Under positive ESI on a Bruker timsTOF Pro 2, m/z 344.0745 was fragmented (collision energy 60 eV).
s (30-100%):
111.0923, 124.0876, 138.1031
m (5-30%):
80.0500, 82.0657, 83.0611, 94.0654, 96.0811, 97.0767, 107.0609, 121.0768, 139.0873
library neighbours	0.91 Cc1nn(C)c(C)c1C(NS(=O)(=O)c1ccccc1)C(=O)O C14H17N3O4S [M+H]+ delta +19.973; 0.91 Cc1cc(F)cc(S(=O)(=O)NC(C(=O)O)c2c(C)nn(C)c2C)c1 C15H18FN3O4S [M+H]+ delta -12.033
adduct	[M+H]+
formula	C13H17N3O4S2
fragments	138.1031 C7H12N3+, 124.0876 C6H10N3+, 111.0923 C6H11N2+, 107.0609 C6H7N2+, 97.0767 C5H9N2+
groups	carboxylic acid, sulfonamide, thiophene, pyrazole
smiles	Cc1ccsc1S(=O)(=O)NC(C(=O)O)c1c(C)nn(C)c1C
name	2-(3-methylthiophene-2-sulfonamido)-2-(1,3,5-trimethyl-1H-pyrazol-4-yl)acetic acid
